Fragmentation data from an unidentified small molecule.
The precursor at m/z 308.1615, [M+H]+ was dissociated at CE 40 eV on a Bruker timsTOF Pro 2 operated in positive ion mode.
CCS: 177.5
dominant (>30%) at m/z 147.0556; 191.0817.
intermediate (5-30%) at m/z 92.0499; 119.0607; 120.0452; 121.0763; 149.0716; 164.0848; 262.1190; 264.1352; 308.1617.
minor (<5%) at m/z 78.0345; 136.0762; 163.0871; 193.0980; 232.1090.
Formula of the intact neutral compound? C15H21N3O4. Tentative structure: C(CCC(=O)OC)NC(=O)c1ccc(N2CCOCC2)nc1.
